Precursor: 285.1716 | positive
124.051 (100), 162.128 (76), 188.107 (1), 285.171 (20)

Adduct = [M+H]+
Neutral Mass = 284.1637
Formula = C16H20N4O
Smiles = Cn1nccc1NC(=O)N1CCC(c2ccccc2)CC1
Name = N-(1-methyl-1H-pyrazol-5-yl)-4-phenylpiperidine-1-carboxamide
Instrument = Bruker timsTOF Pro 2
Collision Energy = 20 eV
Ccs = 177.4
